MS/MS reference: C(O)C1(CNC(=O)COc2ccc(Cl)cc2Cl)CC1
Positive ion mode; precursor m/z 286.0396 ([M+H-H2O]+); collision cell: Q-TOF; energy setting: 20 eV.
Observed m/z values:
up to 5%: [82.0655; 97.0534; 146.9763; 229.0192]
5 to 30%: [67.0546; 219.9932; 258.0447]
over 30%: [84.0811; 96.0815; 125.0843; 174.9719; 286.0401]
CCS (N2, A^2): 163.2
